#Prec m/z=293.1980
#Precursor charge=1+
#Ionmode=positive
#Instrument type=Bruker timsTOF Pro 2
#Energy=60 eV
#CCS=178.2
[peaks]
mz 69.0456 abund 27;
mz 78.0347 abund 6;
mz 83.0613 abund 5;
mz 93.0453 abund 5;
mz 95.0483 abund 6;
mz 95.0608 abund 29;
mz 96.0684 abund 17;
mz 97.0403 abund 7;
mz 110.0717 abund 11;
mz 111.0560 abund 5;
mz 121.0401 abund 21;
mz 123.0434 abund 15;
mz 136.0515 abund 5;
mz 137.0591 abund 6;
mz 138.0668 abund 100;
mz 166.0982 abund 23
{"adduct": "[M+H]+", "formula": "C15H24N4O2", "name": "N-(1-ethyl-3,5-dimethyl-1H-pyrazol-4-yl)-4-(methoxymethyl)-1,2,3,6-tetrahydropyridine-1-carboxamide", "smiles": "C1CN(C(=O)Nc2c(C)nn(CC)c2C)CC=C1COC"}
